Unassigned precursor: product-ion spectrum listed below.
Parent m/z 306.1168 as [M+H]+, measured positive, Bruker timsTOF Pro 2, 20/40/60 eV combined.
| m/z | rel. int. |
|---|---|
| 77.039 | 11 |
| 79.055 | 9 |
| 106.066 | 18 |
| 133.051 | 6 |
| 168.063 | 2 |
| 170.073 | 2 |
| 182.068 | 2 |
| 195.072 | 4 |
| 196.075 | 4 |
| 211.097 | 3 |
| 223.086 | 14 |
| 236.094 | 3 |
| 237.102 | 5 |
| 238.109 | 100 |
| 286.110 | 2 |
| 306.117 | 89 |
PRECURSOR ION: C14H14F2N5O+
FORMULA: C14H13F2N5O
RDBE: 10
GROUPS: aniline nitrogen, benzene ring, pyrazole, pyrimidine
SMILES: Cc1ccc(Nc2ncnc3c2cnn3C)cc1OC(F)F
